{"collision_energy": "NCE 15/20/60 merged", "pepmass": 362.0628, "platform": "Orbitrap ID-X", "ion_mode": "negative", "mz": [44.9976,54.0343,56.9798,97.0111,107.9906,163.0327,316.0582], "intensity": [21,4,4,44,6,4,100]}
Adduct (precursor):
[M+HCOO]-
Exact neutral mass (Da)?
317.0657
What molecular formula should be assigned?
C15H15N3OS2
Ion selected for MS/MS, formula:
C16H16N3O3S2-
Main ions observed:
316.0582 C15H14N3OS2-, 107.9906 C5H2NS-, 97.0111 C5H5S-
Predicted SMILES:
Cc1csc(C(=O)NCc2cc(-c3cccs3)nn2C)c1
